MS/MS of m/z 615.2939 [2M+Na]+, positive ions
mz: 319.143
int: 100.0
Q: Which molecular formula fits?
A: C18H20N2O2
Q: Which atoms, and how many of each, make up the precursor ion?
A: C36H40N4NaO4+
Q: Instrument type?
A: Bruker timsTOF Pro 2
Q: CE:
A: 40 eV
Q: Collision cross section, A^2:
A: 235.5
